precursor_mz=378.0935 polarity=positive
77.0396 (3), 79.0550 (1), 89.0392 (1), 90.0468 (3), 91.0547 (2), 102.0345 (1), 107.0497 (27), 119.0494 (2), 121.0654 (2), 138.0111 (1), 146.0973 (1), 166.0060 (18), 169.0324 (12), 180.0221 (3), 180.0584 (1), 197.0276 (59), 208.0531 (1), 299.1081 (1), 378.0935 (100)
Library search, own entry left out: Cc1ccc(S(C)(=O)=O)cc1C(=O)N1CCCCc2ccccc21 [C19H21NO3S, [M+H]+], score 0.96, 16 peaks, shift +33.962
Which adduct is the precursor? [M+H]+
Which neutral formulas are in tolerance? C19H20ClNO3S (+2.6 ppm), C14H17F6NO2S (-5.8 ppm), C16H22Cl2FN3S (-8.8 ppm); 138 CHNOPSFCl formulas within 10 ppm
Neutral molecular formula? C19H20ClNO3S
Annotate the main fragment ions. 197.0276 C9H9O3S+, 169.0324 C8H9O2S+, 166.0060 C8H5ClNO+, 90.0468 C7H6+, 77.0396 C6H5+
Best-matching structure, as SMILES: C1CCc2cc(Cl)ccc2N(C(=O)c2cc(S(C)(=O)=O)ccc2C)C1
Proper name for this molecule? 7-chloro-1-(5-methanesulfonyl-2-methylbenzoyl)-2,3,4,5-tetrahydro-1H-1-benzazepine
Instrument: Bruker timsTOF Pro 2
Collision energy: 20/40/60 eV combined
CCS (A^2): 183.6
